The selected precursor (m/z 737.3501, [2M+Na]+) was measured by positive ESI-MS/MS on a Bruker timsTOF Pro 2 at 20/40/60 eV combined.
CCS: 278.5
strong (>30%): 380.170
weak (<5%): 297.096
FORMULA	C18H23N5O3
FRAGMENTS	380.170 C18H23N5NaO3+
SMILES	Cc1c(C(=O)NC(C)c2ccc3c(c2)OCO3)nnn1C1CCNCC1
NAME	N-[1-(1,3-dioxaindan-5-yl)ethyl]-5-methyl-1-(piperidin-4-yl)-1H-1,2,3-triazole-4-carboxamide
